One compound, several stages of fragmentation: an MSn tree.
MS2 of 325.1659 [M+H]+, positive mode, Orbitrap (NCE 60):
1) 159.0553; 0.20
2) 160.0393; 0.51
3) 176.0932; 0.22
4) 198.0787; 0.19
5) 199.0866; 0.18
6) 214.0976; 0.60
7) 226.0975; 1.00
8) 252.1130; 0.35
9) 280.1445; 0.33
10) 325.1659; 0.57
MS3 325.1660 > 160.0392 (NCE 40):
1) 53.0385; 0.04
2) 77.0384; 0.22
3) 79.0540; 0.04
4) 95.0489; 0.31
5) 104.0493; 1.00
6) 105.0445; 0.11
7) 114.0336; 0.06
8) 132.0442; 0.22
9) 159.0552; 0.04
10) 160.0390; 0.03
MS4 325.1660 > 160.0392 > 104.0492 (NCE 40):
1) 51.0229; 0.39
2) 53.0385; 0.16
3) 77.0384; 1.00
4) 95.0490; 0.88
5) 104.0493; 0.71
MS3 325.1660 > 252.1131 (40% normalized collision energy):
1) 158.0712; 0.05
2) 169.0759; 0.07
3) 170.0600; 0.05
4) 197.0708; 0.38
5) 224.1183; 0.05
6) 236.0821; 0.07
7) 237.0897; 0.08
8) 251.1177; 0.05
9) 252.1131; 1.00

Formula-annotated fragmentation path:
C18H21N4O2+ -(C3H7NO)-> C15H14N3O+
FORMULA	C18H20N4O2
SMILES	CCc1nc(N2CCC(C(N)=O)CC2)c2oc3ccccc3c2n1
